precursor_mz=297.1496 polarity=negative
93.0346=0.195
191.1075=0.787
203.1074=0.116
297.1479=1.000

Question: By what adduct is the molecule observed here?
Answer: [M-H]-
Question: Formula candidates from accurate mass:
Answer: C19H22O3 (-0.1 ppm), C10H24FN4O3P (-0.4 ppm), C17H24F2S (+0.7 ppm), C14H23ClN4O (+2.8 ppm), C14H22F4O2 (+4.3 ppm); 14 CHNOPSFCl formulas within 5 ppm
Question: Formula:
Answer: C19H22O3
Question: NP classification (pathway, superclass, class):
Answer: Shikimates and Phenylpropanoids; Diarylheptanoids; Linear diarylheptanoids
Question: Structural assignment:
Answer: O=C(CCCCc1ccc(O)cc1)CCc1ccc(O)cc1
Question: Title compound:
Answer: Acerogenin G
Question: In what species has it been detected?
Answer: Parthenocissus tricuspidata, Curcuma kwangsiensis, Acer maximowiczianum
Question: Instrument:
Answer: Orbitrap ID-X
Question: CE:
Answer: NCE 20%
